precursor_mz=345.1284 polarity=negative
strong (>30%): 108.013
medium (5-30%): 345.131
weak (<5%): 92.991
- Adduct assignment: [M-H]-
- Possible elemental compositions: C9H24FN6O3PS (+1.3 ppm), C18H22N2O3S (+1.6 ppm), C15H26ClF3OS (+3.4 ppm), C10H21ClF2N6O3 (+7.2 ppm), C15H26N2O3S2 (-8.1 ppm); 79 CHNOPSFCl formulas within 10 ppm
- Top-ranked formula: C18H22N2O3S
- Proposed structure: CNS(=O)(=O)CC(=O)N1CCCC1Cc1ccc2ccccc2c1
- Which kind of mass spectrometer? Bruker timsTOF Pro 2
- Energy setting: 20 eV
- CCS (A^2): 180.2
